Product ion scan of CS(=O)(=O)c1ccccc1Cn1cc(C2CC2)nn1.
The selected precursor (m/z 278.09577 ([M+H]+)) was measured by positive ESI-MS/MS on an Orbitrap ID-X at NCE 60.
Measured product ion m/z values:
62.98966   8, 77.03830   5, 78.04610   33, 79.05392   35, 95.04886   13, 105.04449   2, 106.04106   4, 107.04888   100, 109.01042   17, 137.00539   15, 138.01326   4, 169.03177   80
